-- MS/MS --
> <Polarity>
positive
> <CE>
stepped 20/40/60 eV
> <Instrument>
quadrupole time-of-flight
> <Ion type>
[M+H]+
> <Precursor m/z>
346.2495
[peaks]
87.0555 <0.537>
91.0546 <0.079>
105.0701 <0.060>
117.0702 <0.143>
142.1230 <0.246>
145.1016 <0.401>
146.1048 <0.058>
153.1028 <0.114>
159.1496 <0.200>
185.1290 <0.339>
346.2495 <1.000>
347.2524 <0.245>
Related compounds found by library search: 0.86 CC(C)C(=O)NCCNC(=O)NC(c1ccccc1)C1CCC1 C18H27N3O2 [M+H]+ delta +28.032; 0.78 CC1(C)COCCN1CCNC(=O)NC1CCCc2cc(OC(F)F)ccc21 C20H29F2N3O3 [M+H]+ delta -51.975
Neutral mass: 345.2416
Formulas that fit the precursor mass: C20H31N3O2 (+1.7 ppm), C18H36NO3P (-3.1 ppm), C13H28FN9O (+6.2 ppm), C17H35N3O2S (-8.0 ppm), C17H32F5N (-9.5 ppm); 15 CHNOPSFCl formulas within 10 ppm
Elemental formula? C20H31N3O2
Suggested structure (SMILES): COC1CCN(CCNC(=O)NC2CCCCc3ccccc32)CC1
